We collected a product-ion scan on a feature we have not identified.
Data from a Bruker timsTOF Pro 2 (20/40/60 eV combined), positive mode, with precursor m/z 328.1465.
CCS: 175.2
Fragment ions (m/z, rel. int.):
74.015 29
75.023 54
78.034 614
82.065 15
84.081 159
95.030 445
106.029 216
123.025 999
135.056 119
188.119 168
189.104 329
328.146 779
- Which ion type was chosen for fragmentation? [M+H]+
- What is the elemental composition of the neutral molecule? C18H18FN3O2
- Tentative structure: O=C(NC1CCN(C(=O)c2ccccn2)CC1)c1ccc(F)cc1
- Substance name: 4-fluoro-N-[1-(pyridine-2-carbonyl)piperidin-4-yl]benzamide
